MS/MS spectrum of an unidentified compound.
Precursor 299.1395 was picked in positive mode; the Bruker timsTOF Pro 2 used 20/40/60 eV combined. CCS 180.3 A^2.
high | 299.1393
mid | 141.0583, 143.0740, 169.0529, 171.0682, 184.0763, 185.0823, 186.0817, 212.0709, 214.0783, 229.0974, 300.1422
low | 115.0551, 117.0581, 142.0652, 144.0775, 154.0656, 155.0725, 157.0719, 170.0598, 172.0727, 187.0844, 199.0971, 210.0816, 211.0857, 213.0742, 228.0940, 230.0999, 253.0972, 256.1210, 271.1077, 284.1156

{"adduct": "[M+H]+", "neutral_mass": "298.1317", "precursor_ion": "C17H19N2O3+", "formula": "C17H18N2O3", "rdbe": "10", "groups": "amide; methoxy; benzene ring; pyridine", "smiles": "COc1ccc(-c2cncc(C(=O)NC3CCOC3)c2)cc1"}
